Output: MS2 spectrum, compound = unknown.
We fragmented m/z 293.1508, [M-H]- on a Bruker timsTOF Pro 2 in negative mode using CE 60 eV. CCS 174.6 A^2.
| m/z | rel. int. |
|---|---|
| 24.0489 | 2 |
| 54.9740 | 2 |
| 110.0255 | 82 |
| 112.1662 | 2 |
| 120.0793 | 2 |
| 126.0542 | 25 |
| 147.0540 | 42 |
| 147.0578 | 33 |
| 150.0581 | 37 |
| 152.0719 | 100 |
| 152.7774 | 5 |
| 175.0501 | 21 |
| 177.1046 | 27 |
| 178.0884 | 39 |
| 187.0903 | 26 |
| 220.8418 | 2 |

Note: [M-H]- assumed; M = 293.1508 + 1.0073 = 294.1581 Da.
21 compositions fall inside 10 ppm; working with C15H22N2O4 (+0.4 ppm; RDBE 6).
Annotated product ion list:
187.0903 C11H11N2O-, loss of C4H10O3
178.0884 C10H12NO2-, loss of C5H9NO2
177.1046 C10H13N2O-, loss of C5H8O3
152.0719 C8H10NO2-, loss of C7H11NO2
150.0581 C8H8NO2-, loss of C7H13NO2
147.0578 C8H7N2O-, loss of C7H14O3
110.0255 C5H4NO2-, loss of C10H17NO2
Taken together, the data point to (2R)-1-[3-(pentan-3-yl)-1,2-oxazole-5-carbonyl]piperidine-2-carboxylic acid (C15H22N2O4; CCC(CC)c1cc(C(=O)N2CCCCC2C(=O)O)on1).
